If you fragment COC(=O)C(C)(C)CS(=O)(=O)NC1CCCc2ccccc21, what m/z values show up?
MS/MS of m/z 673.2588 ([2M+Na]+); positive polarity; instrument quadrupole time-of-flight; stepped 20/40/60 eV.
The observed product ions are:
131.086:2[C10H11+] 218.046:20[C6H13NNaO4S+] 348.124:100[C16H23NNaO4S+]
